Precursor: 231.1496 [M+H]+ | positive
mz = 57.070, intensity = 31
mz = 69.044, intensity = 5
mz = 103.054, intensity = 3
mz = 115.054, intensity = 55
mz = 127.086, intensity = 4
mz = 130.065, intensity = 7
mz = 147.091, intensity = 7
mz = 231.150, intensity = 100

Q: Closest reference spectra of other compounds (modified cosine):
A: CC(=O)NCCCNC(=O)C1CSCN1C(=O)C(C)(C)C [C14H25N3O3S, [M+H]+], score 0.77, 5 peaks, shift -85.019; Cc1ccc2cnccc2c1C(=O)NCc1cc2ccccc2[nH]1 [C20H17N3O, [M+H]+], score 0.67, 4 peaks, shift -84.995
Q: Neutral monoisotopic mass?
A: 230.1419
Q: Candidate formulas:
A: C14H18N2O (+1.8 ppm), C11H19FN2O2 (-3.2 ppm)
Q: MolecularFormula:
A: C14H18N2O
Q: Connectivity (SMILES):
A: CC(C)(C)C(=O)N1N=CCC1c1ccccc1
Q: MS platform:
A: Orbitrap ID-X
Q: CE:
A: NCE 20%
